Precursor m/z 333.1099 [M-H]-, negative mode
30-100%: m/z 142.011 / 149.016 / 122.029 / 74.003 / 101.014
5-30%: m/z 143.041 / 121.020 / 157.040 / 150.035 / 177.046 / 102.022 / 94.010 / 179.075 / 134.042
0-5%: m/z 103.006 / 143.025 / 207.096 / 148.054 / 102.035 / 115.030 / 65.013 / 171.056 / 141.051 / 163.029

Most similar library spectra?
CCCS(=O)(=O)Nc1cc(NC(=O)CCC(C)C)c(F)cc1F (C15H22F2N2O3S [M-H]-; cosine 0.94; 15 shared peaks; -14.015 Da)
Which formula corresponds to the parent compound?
C14H20F2N2O3S
Elucidated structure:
CCCCC(=O)Nc1cc(NS(=O)(=O)CCC)c(F)cc1F
Which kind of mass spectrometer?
Bruker timsTOF Pro 2
Which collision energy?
60 eV
Collision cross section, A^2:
174.7
